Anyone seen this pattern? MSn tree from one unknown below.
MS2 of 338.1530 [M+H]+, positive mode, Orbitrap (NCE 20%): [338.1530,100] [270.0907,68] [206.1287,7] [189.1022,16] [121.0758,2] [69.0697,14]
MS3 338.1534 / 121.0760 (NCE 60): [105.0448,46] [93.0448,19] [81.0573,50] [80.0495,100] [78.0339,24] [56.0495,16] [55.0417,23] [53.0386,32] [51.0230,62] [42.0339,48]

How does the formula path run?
C16H24N3O3S+, minus C9H15NO3S gives C7H9N2+
- So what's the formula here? C16H23N3O3S
- Compound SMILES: CC1CC(NS(=O)(=O)c2cccc(N3CC4COCC4C3)n2)C1
